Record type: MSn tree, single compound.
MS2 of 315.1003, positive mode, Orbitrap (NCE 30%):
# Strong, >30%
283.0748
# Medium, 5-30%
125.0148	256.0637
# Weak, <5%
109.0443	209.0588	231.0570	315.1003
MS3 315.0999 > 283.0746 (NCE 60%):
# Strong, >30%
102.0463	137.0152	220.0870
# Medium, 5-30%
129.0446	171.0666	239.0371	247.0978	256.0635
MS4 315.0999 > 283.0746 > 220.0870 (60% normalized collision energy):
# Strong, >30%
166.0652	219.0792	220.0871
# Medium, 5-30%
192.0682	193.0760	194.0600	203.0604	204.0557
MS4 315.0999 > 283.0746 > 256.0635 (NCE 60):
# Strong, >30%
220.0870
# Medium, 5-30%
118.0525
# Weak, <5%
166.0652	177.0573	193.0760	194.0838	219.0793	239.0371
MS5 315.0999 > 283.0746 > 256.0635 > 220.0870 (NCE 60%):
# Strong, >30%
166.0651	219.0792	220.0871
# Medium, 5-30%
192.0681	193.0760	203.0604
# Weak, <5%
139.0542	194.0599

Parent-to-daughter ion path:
C16H16ClN4O+ -(CH4O)-> C15H12ClN4+ -(CHN)-> C14H11ClN3+ -(ClH)-> C14H10N3+
{"adduct": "[M+H]+", "formula": "C16H15ClN4O", "smiles": "O(C)C(CNc1ncnc2ncccc12)c1ccccc1Cl"}
